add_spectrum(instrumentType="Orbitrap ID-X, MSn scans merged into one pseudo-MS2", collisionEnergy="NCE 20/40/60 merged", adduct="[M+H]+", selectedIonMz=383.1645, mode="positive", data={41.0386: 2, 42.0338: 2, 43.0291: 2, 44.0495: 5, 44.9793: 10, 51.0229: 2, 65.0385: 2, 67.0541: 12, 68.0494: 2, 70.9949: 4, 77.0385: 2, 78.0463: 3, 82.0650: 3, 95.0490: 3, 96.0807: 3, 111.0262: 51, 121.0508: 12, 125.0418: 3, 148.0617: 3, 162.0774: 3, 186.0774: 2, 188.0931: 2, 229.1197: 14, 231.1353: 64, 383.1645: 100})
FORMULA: C19H22N6OS
FRAGMENTS: 231.1353 C11H15N6+; 229.1197 C11H13N6+; 121.0508 C5H5N4+; 111.0262 C6H7S+; 67.0541 C5H7+
GROUPS: amide; pyrrolidine; thiophene
SMILES: Cc1ccsc1CCC(=O)N1CC2CN(c3ccc4nncn4n3)CC2C1
